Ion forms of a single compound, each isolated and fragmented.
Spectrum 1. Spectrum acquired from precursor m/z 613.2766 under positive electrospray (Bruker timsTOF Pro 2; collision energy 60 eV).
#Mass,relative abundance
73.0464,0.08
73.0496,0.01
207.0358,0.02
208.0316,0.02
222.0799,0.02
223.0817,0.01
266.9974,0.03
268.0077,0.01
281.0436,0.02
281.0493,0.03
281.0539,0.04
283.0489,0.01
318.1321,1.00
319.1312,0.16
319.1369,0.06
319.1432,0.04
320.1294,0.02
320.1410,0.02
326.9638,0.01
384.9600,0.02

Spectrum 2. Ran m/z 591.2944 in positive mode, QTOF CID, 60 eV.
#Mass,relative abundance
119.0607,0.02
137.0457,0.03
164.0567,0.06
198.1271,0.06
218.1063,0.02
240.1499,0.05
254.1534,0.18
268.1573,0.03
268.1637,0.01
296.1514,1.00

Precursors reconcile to 295.1437 from 613.2766 as [2M+Na]+; 295.1436 from 591.2944 as [2M+H]+.
Provide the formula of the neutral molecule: C16H17N5O
Fragment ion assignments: from the [2M+H]+ precursor, 296.1514 C16H18N5O+, 164.0567 C6H6N5O+
Please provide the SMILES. n1c(N2CCC(c3ccccc3)CC2)ccc2n[nH]c(=O)n12
Which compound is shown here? 6-(4-phenylpiperidin-1-yl)-2H,3H-[1,2,4]triazolo[4,3-b]pyridazin-3-one
